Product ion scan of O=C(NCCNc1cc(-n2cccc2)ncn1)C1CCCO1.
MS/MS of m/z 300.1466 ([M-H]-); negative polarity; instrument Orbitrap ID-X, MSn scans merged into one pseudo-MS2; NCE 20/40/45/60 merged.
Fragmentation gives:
159.0673 (100), 66.0348 (30), 300.1455 (26), 65.0144 (24), 68.0253 (11), 202.1094 (8), 91.0301 (6), 92.0253 (5), 41.9983 (4), 41.0143 (4), 114.0557 (3), 84.0452 (3), 67.0300 (2)
